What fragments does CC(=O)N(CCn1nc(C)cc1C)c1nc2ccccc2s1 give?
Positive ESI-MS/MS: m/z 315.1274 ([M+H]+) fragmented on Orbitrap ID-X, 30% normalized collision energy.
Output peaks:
Mz <- c(159.0913, 177.0481, 219.0588, 273.1170, 315.1251)
int <- c(3, 78, 100, 58, 5)
annotation <- c(NA, "C9H9N2S+", "C11H11N2OS+", "C14H17N4S+", NA)
